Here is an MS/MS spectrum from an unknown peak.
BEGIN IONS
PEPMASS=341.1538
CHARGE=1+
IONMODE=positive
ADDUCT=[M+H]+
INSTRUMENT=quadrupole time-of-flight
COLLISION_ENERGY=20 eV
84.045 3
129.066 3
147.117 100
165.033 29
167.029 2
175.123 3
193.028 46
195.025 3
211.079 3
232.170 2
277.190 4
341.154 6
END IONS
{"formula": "C16H24N2O4S", "smiles": "Cc1c(C)c(C)c(S(=O)(=O)N2CCOC(C(N)=O)C2)c(C)c1C"}
